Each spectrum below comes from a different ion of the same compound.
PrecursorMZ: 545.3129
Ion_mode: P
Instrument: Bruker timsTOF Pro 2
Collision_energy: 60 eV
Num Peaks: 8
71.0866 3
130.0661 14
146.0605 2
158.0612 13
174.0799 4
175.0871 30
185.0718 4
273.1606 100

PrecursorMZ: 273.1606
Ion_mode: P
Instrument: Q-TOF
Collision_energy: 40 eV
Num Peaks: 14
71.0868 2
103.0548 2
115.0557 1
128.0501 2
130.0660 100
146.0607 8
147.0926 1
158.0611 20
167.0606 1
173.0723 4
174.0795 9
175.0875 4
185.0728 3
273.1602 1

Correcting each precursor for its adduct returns 272.1528 from 545.3129 as [2M+H]+, 272.1533 from 273.1606 as [M+H]+.
FORMULA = C16H20N2O2
FRAGMENTS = from the [M+H]+ precursor, 175.0875 C10H11N2O+, 174.0795 C10H10N2O+, 158.0611 C10H8NO+, 146.0607 C9H8NO+, 130.0660 C9H8N+
SMILES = c1cccc2[nH]c(=O)cc(CNC(=O)C(C)(C)CC)c12
